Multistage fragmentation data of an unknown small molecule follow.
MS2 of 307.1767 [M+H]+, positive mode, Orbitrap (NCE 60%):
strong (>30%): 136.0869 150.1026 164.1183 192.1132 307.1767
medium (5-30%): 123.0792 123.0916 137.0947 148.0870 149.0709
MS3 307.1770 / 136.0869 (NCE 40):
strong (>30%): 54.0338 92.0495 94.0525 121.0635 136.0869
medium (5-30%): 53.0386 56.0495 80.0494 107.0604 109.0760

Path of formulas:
C15H23N4O3+, minus C8H13NO3 gives C7H10N3+
Q: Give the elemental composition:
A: C15H22N4O3
Q: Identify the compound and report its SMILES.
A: CCc1cc(N2CCOC(C(=O)N3CCOCC3)C2)ncn1
